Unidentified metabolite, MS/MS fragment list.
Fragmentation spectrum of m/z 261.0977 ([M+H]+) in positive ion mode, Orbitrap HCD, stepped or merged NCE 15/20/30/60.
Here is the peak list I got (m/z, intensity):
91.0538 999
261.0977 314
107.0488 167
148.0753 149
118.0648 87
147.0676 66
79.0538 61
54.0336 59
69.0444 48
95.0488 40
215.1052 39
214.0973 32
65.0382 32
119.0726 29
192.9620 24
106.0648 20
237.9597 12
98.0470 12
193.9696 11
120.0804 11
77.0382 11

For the [M+H]+ case the neutral comes to 261.0977 - 1.0073 = 260.0904 Da.
Against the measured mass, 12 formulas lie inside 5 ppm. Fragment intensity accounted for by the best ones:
C7H13ClN8O +1.3 ppm, 87%
C12H12N4O3 -2.0 ppm, 98%
C12H15ClF2N2 +4.8 ppm, 82%
Only C12H12N4O3 explains m/z 118.0648, assigning it to C8H8N+; C7H13ClN8O does not.
The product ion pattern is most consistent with C12H12N4O3 (mass error -2.0 ppm, RDBE 9).
Fragment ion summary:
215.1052 C12H13N3O+, loss of a nitro radical (NO2)
148.0753 C9H10NO+, loss of C3H3N3O2
118.0648 C8H8N+, loss of C4H5N3O3
91.0538 C7H7+, loss of C5H6N4O3; benzyl/tropylium
79.0538 C6H7+, loss of C6H6N4O3
69.0444 C3H5N2+, loss of C9H8N2O3
54.0336 C3H4N+, loss of C9H9N3O3
Substructure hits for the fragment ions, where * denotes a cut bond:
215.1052 *c1nccn1CC(=O)NCc1ccccc1
148.0753 *CC(=O)NCc1ccccc1
91.0538 *Cc1ccccc1
79.0538 *c1ccccc1
Result: Benznidazole | C12H12N4O3 | O=C(Cn1ccnc1[N+](=O)[O-])NCc1ccccc1
